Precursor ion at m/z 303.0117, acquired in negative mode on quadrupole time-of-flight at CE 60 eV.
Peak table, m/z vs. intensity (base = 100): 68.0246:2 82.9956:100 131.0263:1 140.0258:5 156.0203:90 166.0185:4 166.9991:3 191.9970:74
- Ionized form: [M-H]-
- Neutral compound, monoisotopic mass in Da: 304.0186
- Determine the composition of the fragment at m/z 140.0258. C8H2N3-
- what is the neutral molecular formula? C13H9ClN4OS
- What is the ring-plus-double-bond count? 11
- Putative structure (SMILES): O=C(Nc1cc(Cl)ccc1-n1cncn1)c1cccs1
